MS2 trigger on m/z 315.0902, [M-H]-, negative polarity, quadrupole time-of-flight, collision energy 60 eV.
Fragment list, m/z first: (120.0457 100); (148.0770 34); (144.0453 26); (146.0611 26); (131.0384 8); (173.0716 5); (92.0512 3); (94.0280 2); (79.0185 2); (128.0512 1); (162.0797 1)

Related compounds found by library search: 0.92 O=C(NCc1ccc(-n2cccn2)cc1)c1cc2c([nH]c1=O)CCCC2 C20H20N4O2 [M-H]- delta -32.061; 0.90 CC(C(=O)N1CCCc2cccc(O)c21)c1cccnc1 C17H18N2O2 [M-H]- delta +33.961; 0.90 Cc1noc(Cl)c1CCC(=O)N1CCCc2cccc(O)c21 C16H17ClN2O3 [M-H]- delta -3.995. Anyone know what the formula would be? C17H17ClN2O2. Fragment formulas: 148.0770 C9H10NO-, 144.0453 C9H6NO-, 120.0457 C7H6NO-. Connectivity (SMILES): O=C(NCc1cccc(Cl)c1)c1cc2c([nH]c1=O)CCCC2.
